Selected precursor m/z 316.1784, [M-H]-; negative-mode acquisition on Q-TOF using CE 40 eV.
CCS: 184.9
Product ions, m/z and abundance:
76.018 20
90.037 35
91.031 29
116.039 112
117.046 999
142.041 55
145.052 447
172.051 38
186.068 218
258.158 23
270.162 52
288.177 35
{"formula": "C16H23N5O2", "smiles": "CC(C)(C)CCC(CO)NC(=O)c1cncc(-n2ccnn2)c1"}
